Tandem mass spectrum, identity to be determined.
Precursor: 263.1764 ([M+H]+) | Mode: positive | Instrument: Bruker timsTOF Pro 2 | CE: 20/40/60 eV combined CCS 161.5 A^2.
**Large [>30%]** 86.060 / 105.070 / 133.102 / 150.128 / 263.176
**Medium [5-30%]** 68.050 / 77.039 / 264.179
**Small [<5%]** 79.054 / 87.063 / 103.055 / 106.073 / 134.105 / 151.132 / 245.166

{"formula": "C15H22N2O2", "smiles": "Cc1ccccc1CC(C)NC(=O)C1CC(O)CN1"}
